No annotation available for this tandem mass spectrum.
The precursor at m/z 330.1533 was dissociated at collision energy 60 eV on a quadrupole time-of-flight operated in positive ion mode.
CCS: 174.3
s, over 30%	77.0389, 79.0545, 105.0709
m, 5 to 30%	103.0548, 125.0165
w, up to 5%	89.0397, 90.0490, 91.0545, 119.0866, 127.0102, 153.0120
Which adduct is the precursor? [M+H]+
Identify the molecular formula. C19H23NO2S
Write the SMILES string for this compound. Cc1ccccc1CCNC(=O)CS(=O)Cc1ccccc1C
